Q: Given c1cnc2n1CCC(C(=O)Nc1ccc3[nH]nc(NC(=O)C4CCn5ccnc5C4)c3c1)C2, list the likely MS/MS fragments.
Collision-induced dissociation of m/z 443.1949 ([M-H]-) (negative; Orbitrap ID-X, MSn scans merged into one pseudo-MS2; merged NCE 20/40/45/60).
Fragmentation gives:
>30%: [147.068 [C7H7N4-], 174.054, 295.131 [C15H15N6O-], 443.195 [C23H23N8O2-]]
